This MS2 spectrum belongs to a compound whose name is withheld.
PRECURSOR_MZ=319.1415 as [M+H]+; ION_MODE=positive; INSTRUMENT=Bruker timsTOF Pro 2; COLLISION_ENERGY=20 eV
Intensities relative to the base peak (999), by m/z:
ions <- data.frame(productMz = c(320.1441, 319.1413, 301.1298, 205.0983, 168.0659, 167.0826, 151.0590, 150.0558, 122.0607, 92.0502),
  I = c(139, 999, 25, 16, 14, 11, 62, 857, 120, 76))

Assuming [M+H]+, what neutral mass results? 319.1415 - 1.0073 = 318.1342 Da.
10 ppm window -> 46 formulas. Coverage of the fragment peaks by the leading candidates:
C13H23N2O5P -0.7 ppm, 89%
C12H19FN4O5 +0.9 ppm, 89%
C15H18N4O4 +4.5 ppm, 89%
Tied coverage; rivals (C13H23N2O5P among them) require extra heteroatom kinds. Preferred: C15H18N4O4, +4.5 ppm, RDBE 9.
So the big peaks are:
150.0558 C8H8NO2+, loss of C7H11N3O2
122.0607 C7H8NO+, loss of C8H11N3O3
92.0502 C6H6N+, loss of C9H13N3O4
Final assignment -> 3-methoxy-5-methyl-N-[(3S,4S)-4-(1H-pyrazol-4-yloxy)oxolan-3-yl]pyridine-2-carboxamide, C15H18N4O4, COc1cc(C)cnc1C(=O)NC1COCC1Oc1cn[nH]c1
